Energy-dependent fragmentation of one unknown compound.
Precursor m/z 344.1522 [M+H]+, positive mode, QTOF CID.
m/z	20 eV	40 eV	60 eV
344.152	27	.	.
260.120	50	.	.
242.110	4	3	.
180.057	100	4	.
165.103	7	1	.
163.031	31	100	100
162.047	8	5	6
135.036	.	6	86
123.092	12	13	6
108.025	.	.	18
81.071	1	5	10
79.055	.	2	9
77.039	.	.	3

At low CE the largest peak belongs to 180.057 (C8H7FN3O+); by high CE, 163.031 (C8H4FN2O+) is largest.
FRAGMENTS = 260.120 C14H15FN3O+, 180.057 C8H7FN3O+, 163.031 C8H4FN2O+, 135.036 C7H4FN2+
FORMULA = C17H18FN5O2
SMILES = Cc1nc(C2(NC(=O)c3cc(F)cc4[nH]cnc34)CCCCC2)no1
NAME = 6-fluoro-N-[1-(5-methyl-1,2,4-oxadiazol-3-yl)cyclohexyl]-1H-1,3-benzodiazole-4-carboxamide
